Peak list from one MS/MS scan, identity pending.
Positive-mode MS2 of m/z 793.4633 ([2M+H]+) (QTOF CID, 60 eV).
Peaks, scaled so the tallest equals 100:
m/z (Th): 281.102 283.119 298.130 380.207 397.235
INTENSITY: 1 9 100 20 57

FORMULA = C21H28N6O2
NAME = 3-{1-[5-(4-methylpiperidine-1-carbonyl)pyridin-2-yl]piperidin-3-yl}-1H-pyrazole-5-carboxamide
SMILES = CC1CCN(C(=O)c2ccc(N3CCCC(c4cc(C(N)=O)[nH]n4)C3)nc2)CC1
